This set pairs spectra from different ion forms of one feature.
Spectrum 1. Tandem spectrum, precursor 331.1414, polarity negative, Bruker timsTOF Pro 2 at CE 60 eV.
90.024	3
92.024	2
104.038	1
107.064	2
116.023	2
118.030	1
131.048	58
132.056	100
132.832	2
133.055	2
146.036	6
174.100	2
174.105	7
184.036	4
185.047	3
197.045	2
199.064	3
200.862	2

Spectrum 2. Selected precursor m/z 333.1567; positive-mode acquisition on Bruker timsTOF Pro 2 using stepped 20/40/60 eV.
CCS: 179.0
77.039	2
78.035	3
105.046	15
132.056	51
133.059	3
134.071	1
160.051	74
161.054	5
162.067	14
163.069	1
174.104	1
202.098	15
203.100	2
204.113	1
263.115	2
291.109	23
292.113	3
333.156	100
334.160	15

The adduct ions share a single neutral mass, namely 332.1487 from 331.1414 as [M-H]-, 332.1494 from 333.1567 as [M+H]+.
- Which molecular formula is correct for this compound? C16H20N4O4
- Interpreted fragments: from the [M-H]- precursor, 199.064 C10H7N4O-, 185.047 C9H5N4O-, 174.105 C10H12N3-, 132.056 C7H6N3-
- Which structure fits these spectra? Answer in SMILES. Cc1nc2c(cnn2C(C)C)cc1C(=O)N1CCOC(C(=O)O)C1
